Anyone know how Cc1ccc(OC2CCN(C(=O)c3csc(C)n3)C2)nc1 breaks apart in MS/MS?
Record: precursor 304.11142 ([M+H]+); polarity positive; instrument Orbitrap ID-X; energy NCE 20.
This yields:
(110.05999,0.05),(135.04392,0.03),(144.01137,0.29),(162.09137,0.06),(177.04821,0.02),(195.05868,1.00),(304.11154,0.32)
